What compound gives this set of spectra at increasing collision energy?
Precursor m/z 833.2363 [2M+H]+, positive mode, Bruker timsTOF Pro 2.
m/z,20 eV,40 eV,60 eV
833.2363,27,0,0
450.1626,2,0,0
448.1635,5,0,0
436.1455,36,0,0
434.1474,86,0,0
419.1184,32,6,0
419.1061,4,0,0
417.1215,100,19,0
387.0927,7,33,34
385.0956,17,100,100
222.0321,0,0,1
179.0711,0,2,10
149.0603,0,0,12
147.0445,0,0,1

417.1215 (C21H22ClN2O5+) rules the low-energy spectrum, and 385.0956 (C20H18ClN2O4+) rules the high-energy one.
1. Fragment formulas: 417.1215 C21H22ClN2O5+, 385.0956 C20H18ClN2O4+, 149.0603 C9H9O2+
2. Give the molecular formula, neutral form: C21H21ClN2O5
3. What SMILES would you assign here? COC(=O)c1cc(CNC(=O)c2ccc(Cl)c(N3CCCC3=O)c2)ccc1OC
